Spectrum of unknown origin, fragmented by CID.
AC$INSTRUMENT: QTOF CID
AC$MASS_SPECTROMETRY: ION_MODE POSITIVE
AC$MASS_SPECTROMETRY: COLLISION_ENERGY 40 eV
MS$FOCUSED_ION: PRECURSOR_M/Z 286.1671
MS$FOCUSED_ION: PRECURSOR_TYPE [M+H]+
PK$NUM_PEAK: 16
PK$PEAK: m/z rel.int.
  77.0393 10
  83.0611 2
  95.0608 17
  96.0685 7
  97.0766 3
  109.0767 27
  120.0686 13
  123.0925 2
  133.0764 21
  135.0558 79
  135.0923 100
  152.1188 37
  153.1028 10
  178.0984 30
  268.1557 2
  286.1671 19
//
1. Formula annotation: C15H19N5O
2. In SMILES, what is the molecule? c1c(C(=O)NC2CCc3nc(C)cn3C2)n[nH]c1C1CC1
